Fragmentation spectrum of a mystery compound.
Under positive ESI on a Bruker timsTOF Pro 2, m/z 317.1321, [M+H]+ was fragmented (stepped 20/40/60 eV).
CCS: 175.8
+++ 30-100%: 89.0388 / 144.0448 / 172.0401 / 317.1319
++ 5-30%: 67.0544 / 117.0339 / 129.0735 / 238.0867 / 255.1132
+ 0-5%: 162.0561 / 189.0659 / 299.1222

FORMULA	C17H20N2O2S
SMILES	[nH]1c(C(=O)NC2CCCC2SCC)cc2ccccc2c1=O
NAME	N-[2-(ethylsulfanyl)cyclopentyl]-1-oxo-1,2-dihydroisoquinoline-3-carboxamide
